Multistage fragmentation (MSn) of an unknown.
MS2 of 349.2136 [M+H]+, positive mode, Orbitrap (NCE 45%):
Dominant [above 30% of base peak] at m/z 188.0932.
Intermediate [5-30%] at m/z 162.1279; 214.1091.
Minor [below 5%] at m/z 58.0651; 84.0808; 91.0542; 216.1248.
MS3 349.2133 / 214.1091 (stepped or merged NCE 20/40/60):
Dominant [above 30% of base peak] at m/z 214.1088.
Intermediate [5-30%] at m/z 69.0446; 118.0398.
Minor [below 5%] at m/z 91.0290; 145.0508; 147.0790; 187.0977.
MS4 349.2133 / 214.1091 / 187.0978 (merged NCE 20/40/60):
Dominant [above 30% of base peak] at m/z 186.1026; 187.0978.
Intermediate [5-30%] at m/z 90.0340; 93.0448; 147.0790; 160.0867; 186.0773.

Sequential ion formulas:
C20H25N6+, minus C9H13N gives C11H12N5+, minus CHN gives C10H11N4+
formula	C20H24N6
smiles	c1(-n2cccn2)cc(N2CCN(CCCc3ccccc3)CC2)ncn1
